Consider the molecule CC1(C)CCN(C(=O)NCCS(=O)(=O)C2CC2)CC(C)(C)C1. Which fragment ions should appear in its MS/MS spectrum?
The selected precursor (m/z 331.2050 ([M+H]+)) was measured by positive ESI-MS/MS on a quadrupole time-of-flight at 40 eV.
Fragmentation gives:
peakList = [(83.050, 427, "C5H7O+"), (83.087, 112, "C6H11+"), (97.066, 230, "C6H9O+"), (98.060, 153, "C5H8NO+"), (98.097, 188, "C6H12N+"), (100.076, 135, "C5H10NO+"), (112.077, 567, "C6H10NO+"), (126.092, 420, "C7H12NO+"), (126.129, 211, "C8H16N+"), (140.108, 119, "C8H14NO+"), (140.144, 109, "C9H18N+"), (182.155, 1000, "C11H20NO+")]
CCS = 178.3
